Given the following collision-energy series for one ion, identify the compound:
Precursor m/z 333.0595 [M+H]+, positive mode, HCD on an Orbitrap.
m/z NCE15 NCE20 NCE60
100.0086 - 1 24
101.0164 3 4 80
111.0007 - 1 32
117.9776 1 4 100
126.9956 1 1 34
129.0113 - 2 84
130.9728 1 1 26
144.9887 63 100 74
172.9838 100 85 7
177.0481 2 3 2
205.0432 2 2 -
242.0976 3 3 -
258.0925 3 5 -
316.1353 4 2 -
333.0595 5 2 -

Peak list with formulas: 172.9838 C5H5N2OS2+; 144.9887 C4H5N2S2+; 129.0113 C4H5N2OS+; 126.9956 C4H3N2OS+; 111.0007 C4H3N2S+; 101.0164 C3H5N2S+; 100.0086 C3H4N2S+
Which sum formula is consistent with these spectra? C13H12N6OS2
Identified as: 2-{[1-(4-methylphenyl)-1H-tetraazol-5-yl]sulfanyl}-N-(1,3-thiazol-2-yl)acetamide
Give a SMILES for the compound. Cc1ccc(-n2nnnc2SCC(=O)Nc2nccs2)cc1
